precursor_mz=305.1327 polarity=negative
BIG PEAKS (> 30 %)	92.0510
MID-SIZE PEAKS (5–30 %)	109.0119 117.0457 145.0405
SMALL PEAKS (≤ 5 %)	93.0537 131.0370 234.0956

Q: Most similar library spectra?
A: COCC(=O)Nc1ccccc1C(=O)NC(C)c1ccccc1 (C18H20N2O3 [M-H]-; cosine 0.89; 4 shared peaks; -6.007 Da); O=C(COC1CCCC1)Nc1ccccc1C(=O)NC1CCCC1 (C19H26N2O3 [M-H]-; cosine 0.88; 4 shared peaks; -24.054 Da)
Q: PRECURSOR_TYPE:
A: [M-H]-
Q: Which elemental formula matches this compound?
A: C16H22N2O2S
Q: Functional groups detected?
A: amide; thioether; benzene ring
Q: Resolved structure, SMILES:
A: CC(Sc1ccccc1C(=O)NCCC1(C)CC1)C(N)=O
Q: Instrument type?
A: Bruker timsTOF Pro 2
Q: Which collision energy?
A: 60 eV
Q: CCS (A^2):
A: 174.7
